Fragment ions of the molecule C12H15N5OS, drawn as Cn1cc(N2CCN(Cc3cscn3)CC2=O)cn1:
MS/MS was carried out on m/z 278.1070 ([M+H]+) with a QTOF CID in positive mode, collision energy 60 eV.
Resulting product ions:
**Strong, > 30 %** 98.006
**Medium, 5–30 %** 70.995, 110.072, 124.087, 108.056, 83.061, 95.061, 109.064
**Weak, ≤ 5 %** 137.083, 82.053, 81.045, 96.056
